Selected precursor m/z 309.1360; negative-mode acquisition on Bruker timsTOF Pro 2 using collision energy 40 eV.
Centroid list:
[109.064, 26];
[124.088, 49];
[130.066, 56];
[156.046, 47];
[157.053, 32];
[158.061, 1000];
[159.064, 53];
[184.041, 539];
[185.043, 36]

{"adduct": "[M-H]-", "candidate_formulas": "C8H20FN8O2P (+0.6 ppm), C17H18N4O2 (+1.0 ppm), C12H18F4N4O (+5.2 ppm), C11H23ClN4O4 (+8.0 ppm); 32 CHNOPSFCl formulas within 10 ppm", "formula": "C17H18N4O2", "rdbe": "11", "smiles": "CCc1cc(NC(=O)Cc2cc3ccccc3[nH]c2=O)n(C)n1"}
